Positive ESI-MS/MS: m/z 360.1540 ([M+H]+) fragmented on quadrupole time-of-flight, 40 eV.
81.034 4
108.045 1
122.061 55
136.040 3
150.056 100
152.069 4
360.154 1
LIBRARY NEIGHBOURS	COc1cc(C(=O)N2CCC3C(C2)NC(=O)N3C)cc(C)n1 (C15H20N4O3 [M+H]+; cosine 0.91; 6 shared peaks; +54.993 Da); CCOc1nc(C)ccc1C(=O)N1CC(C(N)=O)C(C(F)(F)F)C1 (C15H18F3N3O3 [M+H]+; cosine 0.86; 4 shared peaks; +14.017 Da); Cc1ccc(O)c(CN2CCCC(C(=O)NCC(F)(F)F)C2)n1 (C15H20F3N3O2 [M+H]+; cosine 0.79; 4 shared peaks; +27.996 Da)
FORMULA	C16H20F3N3O3
FRAGMENTS	152.069 C6H9F3N+; 122.061 C7H8NO+
RDBE	7
SMILES	FC(F)(F)C1CCC(NC(C)=O)CN1C(=O)c1cc(C)nc(OC)c1
